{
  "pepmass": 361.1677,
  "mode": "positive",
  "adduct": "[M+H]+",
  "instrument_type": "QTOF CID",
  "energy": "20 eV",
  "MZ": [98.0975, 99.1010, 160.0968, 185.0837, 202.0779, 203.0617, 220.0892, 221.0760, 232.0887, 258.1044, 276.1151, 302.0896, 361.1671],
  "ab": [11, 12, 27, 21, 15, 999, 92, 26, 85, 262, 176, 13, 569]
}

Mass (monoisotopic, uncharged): 360.1598. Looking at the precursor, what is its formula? C18H22FN4O3+. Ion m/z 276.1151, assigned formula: C14H15FN3O2+. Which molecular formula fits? C18H21FN4O3. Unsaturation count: 10. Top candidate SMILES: c1c(C(=O)N2CC(OC(=O)NC(C)C)C2)nn(-c2ccc(F)cc2)c1C. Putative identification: 1-[1-(4-fluorophenyl)-5-methyl-1H-pyrazole-3-carbonyl]azetidin-3-yl N-(propan-2-yl)carbamate.
